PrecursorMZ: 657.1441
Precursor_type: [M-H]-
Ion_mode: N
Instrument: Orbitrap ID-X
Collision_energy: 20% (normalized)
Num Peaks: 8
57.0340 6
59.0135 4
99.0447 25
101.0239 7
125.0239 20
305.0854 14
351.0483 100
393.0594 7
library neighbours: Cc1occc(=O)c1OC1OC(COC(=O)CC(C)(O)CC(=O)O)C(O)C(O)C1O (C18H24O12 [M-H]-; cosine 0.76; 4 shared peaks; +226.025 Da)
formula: C31H30O16
fragments: 351.0483 C19H11O7-, 305.0854 C12H17O9-, 125.0239 C6H5O3-, 101.0239 C4H5O3-, 99.0447 C5H7O2-
rdbe: 17
class: Coumarins and derivatives / Coumarin glycosides
np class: Shikimates and Phenylpropanoids / Coumarins
name: HY-N8128
smiles: COc1cc2cc(Oc3ccc4ccc(=O)oc4c3)c(=O)oc2cc1OC1OC(COC(=O)CC(C)(O)CC(=O)O)C(O)C(O)C1O
